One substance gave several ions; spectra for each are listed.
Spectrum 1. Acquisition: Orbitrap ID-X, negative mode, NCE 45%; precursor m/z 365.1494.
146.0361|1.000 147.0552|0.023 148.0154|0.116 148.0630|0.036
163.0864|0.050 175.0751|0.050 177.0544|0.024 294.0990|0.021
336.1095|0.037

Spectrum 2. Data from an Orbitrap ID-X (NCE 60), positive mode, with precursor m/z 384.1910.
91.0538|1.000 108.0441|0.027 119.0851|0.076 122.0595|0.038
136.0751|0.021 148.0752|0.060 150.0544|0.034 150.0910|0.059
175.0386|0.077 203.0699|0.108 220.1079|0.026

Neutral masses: 366.1567 from 365.1494 as [M-H]-; 366.1572 from 384.1910 as [M+NH4]+.
What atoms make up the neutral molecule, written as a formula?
C21H22N2O4
Which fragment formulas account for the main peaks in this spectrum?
from the [M+NH4]+ precursor, 203.0699 C12H11O3+, 175.0386 C10H7O3+, 148.0752 C9H10NO+, 119.0851 C9H11+, 91.0538 C7H7+
Annotation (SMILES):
CCOc1ccc2oc(C)c(C(=O)Nc3ccc(N(C)C(C)=O)cc3)c2c1
Name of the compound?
5-ETHOXY-2-METHYL-N-[4-(N-METHYLACETAMIDO)PHENYL]-1-BENZOFURAN-3-CARBOXAMIDE
